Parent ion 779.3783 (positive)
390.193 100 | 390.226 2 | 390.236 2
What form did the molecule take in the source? [2M+H]+
Calculate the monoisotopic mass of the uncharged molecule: 389.1852
Which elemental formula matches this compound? C22H23N5O2
MS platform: Bruker timsTOF Pro 2
Collision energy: 20 eV
CCS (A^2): 281.6
